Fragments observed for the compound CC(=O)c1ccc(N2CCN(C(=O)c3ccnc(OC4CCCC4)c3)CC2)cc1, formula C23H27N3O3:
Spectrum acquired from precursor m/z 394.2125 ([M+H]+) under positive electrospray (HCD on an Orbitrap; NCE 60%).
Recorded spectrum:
strong (>30%): 122.023 [C6H4NO2+] 241.097 [C14H13N2O2+]
medium (5-30%): 43.018 [C2H3O+] 56.049 [C3H6N+] 94.029 [C5H4NO+] 120.081 [C8H10N+] 161.107 [C10H13N2+] 162.115 [C10H14N2+] 165.066 [C8H9N2O2+] 173.071 [C10H9N2O+] 191.081 [C10H11N2O2+] 284.139 [C16H18N3O2+]
weak (<5%): 67.018 [C4H3O+] 70.029 [C3H4NO+] 106.065 [C7H8N+] 132.081 [C9H10N+] 147.055 [C8H7N2O+] 160.099 [C10H12N2+] 162.091 [C10H12NO+] 283.107
